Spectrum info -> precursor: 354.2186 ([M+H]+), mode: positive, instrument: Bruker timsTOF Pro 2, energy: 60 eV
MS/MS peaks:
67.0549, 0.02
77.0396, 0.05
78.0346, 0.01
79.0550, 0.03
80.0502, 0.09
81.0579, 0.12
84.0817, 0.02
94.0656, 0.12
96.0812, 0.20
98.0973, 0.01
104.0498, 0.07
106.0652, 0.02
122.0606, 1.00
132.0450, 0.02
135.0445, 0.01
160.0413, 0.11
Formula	C21H27N3O2
Smiles	Cc1cc(C(=O)N2CCCC(C)C2)ccc1NC(=O)c1ccc(C)n1C
